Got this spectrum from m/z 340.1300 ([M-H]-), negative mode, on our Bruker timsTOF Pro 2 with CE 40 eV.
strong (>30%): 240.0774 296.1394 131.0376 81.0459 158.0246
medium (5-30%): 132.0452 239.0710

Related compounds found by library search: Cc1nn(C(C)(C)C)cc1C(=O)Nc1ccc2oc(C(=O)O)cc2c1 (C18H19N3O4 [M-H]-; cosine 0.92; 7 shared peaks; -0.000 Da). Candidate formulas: C18H19N3O4 (-0.8 ppm), C8H20ClF4N7O (+5.5 ppm), C14H15N9O2 (+7.1 ppm), C10H20FN5O7 (+7.6 ppm); 57 CHNOPSFCl formulas within 10 ppm. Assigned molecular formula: C18H19N3O4. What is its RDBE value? 11. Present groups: carboxylic acid, amide, benzene ring, furan, pyrazole. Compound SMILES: Cc1c(C(=O)Nc2ccc3oc(C(=O)O)cc3c2)cnn1C(C)(C)C. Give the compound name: 5-(1-tert-butyl-5-methyl-1H-pyrazole-4-amido)-1-benzofuran-2-carboxylic acid.
